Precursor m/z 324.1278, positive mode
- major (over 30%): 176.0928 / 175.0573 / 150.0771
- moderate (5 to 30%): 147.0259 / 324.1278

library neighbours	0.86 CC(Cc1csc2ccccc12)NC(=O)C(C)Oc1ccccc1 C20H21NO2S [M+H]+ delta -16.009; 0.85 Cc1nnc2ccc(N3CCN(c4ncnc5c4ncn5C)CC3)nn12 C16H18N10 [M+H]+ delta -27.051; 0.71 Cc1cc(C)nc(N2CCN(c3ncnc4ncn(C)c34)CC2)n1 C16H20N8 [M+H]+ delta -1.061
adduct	[M+H]+
candidate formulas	C17H17N5S (+0.2 ppm), C8H21Cl2F2N7 (+0.5 ppm), C14H18FN5OS (-3.4 ppm), C10H20F3NO7 (+4.1 ppm); 21 CHNOPSFCl formulas within 5 ppm
formula	C17H17N5S
smiles	CC(Cc1csc2ccccc12)Nc1ncnc2c1ncn2C
instrument	Orbitrap ID-X
collision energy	NCE 30%
